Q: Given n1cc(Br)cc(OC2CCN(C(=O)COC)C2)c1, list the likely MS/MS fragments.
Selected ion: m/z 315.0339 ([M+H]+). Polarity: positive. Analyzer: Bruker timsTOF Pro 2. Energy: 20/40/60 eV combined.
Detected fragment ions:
[173.9566] 100 (C5H5BrNO+)
[173.9641] 17
[190.0400] 3
[236.0200] 2
[256.0164] 20
[315.0377] 59 (C12H16BrN2O3+)
